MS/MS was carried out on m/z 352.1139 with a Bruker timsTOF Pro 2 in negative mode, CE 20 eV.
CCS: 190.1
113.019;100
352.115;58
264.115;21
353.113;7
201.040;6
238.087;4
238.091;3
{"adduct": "[M-H]-", "formula": "C19H19N3O2S", "rdbe": "12", "smiles": "CC(Sc1nccn1C)C(=O)Nc1ccc(Oc2ccccc2)cc1"}
